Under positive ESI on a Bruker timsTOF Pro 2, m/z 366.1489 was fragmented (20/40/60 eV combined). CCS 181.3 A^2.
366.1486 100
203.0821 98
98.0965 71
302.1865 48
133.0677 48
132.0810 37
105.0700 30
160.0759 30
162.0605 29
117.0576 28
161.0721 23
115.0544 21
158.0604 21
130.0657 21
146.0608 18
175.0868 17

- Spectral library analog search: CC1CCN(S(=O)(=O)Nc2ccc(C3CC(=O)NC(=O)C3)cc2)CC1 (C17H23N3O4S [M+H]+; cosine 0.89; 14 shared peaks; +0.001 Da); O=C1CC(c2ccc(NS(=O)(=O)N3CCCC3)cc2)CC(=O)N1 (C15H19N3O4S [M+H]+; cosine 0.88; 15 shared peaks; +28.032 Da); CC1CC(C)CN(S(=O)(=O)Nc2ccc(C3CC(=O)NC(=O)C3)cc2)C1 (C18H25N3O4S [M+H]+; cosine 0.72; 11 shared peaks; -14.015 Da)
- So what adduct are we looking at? [M+H]+
- Neutral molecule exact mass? 365.1409
- Formula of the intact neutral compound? C17H23N3O4S
- Write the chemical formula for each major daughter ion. 203.0821 C11H11N2O2+; 162.0605 C6H12NO2S+; 161.0721 C9H9N2O+; 160.0759 C10H10NO+; 132.0810 C9H10N+; 117.0576 C8H7N+; 105.0700 C8H9+; 98.0965 C6H12N+
- Proposed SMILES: CC1CCCN(S(=O)(=O)Nc2ccc(C3CC(=O)NC(=O)C3)cc2)C1
